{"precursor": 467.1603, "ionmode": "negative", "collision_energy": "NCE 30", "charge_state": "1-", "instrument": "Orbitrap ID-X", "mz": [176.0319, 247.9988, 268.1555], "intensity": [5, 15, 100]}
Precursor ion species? [M+HCOO]-. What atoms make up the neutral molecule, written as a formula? C22H23ClN6O.
